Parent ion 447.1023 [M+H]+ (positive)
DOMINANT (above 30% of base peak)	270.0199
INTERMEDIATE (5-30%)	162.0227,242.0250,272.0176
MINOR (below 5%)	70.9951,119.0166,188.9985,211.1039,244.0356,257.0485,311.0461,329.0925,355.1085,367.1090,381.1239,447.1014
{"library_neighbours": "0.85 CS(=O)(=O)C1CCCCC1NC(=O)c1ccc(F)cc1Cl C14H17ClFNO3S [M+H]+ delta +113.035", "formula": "C19H21F3N2O3S2", "fragments": "355.1085 C17H18F3N2OS+, 329.0925 C15H16F3N2OS+, 270.0199 C12H7F3NOS+, 162.0227 C5H8NO3S+", "smiles": "CCCN(C(=O)c1sc(-c2ccc(C(F)(F)F)cc2)nc1C)C1CCS(=O)(=O)C1", "instrument": "Bruker timsTOF Pro 2", "collision_energy": "40 eV", "ccs": "205.7"}
